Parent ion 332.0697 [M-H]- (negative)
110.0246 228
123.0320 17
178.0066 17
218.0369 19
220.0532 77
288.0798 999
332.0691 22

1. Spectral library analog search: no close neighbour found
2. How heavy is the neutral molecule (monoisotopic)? 333.0768
3. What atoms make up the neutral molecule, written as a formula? C17H16ClNO4
4. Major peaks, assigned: 288.0798 C16H15ClNO2-; 220.0532 C12H11ClNO-; 110.0246 C5H4NO2-
5. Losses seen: CO2 (carbon dioxide) to 288.0798
6. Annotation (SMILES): O=C(O)c1ccc(C(=O)N2CCCC2Cc2ccccc2Cl)o1
7. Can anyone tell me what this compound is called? 5-{2-[(2-chlorophenyl)methyl]pyrrolidine-1-carbonyl}furan-2-carboxylic acid
8. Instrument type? Bruker timsTOF Pro 2
9. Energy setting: stepped 20/40/60 eV
10. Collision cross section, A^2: 176.6
